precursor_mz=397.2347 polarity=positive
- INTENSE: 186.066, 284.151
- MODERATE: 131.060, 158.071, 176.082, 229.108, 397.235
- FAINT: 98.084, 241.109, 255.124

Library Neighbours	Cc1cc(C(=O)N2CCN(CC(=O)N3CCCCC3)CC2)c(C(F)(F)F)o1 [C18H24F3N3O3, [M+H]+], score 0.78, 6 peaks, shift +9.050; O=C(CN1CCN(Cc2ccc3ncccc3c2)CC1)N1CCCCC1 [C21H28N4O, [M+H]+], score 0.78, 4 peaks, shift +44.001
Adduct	[M+H]+
Neutral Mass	396.2274
Formula	C21H28N6O2
Smiles	CNc1ncnc2cc(C(=O)N3CCN(CC(=O)N4CCCCC4)CC3)ccc12
Instrument	Orbitrap ID-X
Collision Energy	stepped or merged NCE 20/45/60
